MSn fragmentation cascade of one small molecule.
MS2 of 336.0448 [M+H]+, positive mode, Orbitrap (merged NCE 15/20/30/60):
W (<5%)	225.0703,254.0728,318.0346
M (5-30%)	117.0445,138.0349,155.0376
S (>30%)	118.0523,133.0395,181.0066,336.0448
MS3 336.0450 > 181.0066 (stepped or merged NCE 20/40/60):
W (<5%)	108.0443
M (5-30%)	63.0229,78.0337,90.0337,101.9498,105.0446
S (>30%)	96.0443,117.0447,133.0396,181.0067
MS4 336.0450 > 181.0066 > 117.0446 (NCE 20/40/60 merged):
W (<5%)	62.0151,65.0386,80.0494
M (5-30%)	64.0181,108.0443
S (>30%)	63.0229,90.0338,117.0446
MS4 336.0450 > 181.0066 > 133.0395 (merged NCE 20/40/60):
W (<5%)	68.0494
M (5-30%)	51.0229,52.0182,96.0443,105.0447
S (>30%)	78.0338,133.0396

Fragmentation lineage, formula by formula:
C14H11FN3O4S+ -(C7H6FNO2)-> C7H5N2O2S+ -(O2S)-> C7H5N2+
C14H11FN3O4S+ -(C7H6FNO2)-> C7H5N2O2S+ -(OS)-> C7H5N2O+
Question: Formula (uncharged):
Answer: C14H10FN3O4S
Question: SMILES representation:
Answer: c12cccnc1[nH]cc2S(=O)(=O)Nc1ccc(F)cc1C(=O)O
